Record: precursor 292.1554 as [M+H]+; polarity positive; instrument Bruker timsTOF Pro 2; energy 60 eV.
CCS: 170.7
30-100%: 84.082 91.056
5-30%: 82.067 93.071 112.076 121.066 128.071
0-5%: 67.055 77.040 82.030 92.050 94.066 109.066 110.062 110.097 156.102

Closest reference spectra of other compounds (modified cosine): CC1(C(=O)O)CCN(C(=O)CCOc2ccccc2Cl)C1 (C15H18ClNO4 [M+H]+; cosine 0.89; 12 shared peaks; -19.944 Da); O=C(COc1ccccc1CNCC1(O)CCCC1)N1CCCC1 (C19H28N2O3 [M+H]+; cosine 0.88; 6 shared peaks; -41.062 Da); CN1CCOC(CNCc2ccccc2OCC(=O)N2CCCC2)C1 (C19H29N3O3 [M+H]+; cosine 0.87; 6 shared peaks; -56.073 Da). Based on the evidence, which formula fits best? C16H21NO4. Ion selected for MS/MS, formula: C16H22NO4+. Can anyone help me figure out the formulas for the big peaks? 128.071 C6H10NO2+; 91.056 C7H7+; 84.082 C5H10N+. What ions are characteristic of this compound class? 84.082 = tetrahydropyridinium (piperidine type); 77.040 = phenyl. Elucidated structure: c1ccc(OCCC(=O)N2CCCC(C(=O)O)C2)cc1C.
